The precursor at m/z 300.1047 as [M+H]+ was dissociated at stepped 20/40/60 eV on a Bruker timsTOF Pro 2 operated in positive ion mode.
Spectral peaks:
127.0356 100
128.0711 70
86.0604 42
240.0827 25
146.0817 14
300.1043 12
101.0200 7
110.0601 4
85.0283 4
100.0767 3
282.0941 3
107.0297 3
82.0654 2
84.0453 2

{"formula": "C14H15F2NO4", "smiles": "O=C(O)CC1CN(C(=O)Cc2cccc(F)c2F)CCO1", "name": "2-{4-[2-(2,3-difluorophenyl)acetyl]morpholin-2-yl}acetic acid"}
